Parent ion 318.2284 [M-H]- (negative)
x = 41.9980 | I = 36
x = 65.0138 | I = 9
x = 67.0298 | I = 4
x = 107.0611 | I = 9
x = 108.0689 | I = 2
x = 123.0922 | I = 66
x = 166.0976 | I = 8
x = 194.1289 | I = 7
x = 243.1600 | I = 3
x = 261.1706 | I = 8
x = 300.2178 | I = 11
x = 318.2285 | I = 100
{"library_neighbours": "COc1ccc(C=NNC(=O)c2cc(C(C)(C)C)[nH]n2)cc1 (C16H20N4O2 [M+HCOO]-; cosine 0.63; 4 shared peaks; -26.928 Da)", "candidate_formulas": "C16H33NO5 (-0.6 ppm), C17H37NS2 (-3.3 ppm), C17H34FNOS (+3.6 ppm), C17H29N5O (-4.8 ppm)", "formula": "C17H29N5O", "fragments": "300.2178 C17H26N5-; 123.0922 C7H11N2-; 41.9980 CNO-", "diagnostic_ions": "41.9980 = cyanate", "rdbe": "6", "smiles": "CC1(C)CC(=NNC(=O)c2cc(C(C)(C)C)[nH]n2)CC(C)(C)N1", "instrument": "Orbitrap ID-X, MSn scans merged into one pseudo-MS2", "collision_energy": "stepped or merged NCE 20/40/45/60"}
